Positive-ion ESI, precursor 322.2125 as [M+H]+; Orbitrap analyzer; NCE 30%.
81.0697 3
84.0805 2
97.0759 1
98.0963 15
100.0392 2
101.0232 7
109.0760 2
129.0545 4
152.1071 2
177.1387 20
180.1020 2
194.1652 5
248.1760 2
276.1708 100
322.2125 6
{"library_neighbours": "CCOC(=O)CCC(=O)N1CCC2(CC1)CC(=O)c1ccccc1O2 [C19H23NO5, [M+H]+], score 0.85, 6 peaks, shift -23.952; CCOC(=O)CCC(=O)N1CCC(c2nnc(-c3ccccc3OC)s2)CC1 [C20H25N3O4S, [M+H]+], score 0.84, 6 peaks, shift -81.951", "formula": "C17H27N3O3", "precursor_ion": "C17H28N3O3+", "fragments": "276.1708 C15H22N3O2+; 194.1652 C11H20N3+; 177.1387 C11H17N2+; 101.0232 C4H5O3+; 98.0963 C6H12N+", "diagnostic_ions": "84.0805 = tetrahydropyridinium (piperidine type)", "rdbe": "6", "groups": "ester, amide, piperidine, pyrazole", "smiles": "CCOC(=O)CCC(=O)N1CCC(Cn2nc(C)cc2C)CC1"}
